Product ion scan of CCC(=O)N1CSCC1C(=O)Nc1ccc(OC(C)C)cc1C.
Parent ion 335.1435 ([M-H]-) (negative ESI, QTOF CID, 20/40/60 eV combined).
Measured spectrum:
Large (over 30%) | 148.0406 / 279.1178 / 233.1298 / 190.0748 / 121.0539 / 335.1435
Medium (5 to 30%) | 250.0912 / 120.0451
